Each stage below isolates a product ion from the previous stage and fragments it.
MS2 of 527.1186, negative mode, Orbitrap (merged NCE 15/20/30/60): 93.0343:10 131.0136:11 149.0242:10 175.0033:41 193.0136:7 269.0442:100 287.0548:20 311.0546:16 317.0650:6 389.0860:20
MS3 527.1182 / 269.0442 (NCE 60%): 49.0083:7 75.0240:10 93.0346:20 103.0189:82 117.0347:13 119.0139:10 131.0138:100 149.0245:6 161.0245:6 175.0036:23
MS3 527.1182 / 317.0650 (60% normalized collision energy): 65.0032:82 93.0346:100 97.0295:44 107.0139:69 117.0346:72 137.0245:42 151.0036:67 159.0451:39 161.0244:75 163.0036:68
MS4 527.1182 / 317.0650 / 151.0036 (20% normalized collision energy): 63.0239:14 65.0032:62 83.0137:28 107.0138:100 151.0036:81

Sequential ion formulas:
C26H23O12-, minus C11H14O7 gives C15H9O5-
C26H23O12-, minus C10H10O5 gives C16H13O7-, minus C9H10O3 gives C7H3O4-
Adduct	[M-H]-
Formula	C26H24O12
Class	Organic oxygen compounds > Organooxygen compounds > Carbohydrates and carbohydrate conjugates
Smiles	O=C(OC1C(c2c(O)cc(O)c(C(=O)c3ccc(O)cc3)c2O)OC(CO)C(O)C1O)c1ccc(O)cc1
Name	3-[2-O-(4-Hydroxybenzoyl)-beta-D-glucopyranosyl]-2,4,4',6-tetrahydroxybenzophenone
